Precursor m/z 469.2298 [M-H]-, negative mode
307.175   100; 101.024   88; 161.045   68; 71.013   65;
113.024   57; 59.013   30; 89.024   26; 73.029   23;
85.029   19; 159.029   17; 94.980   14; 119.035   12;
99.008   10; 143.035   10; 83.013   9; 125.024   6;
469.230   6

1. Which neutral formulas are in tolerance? C20H38O12 (+1.6 ppm), C26H40Cl2O3 (+3.5 ppm), C25H34N4O3S (+4.1 ppm); 82 CHNOPSFCl formulas within 5 ppm
2. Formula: C20H38O12
3. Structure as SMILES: CC(C)CCC(O)CCOC1OC(CO)C(O)C(O)C1OC1OC(CO)C(O)C(O)C1O
4. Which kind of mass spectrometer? Orbitrap ID-X
5. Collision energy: NCE 30
